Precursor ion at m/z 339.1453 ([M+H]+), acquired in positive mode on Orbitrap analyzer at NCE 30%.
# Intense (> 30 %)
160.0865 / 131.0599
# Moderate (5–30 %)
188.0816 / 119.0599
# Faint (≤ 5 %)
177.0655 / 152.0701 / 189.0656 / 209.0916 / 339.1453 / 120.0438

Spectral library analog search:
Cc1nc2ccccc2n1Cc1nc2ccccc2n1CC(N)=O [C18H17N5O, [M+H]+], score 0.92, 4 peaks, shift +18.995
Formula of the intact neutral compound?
C18H18N4O3
Present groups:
ester; amide; methoxy; secondary amine; benzene ring; imidazole
SMILES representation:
c12ccccc1n(CNCC(=O)Nc1ccccc1C(=O)OC)cn2
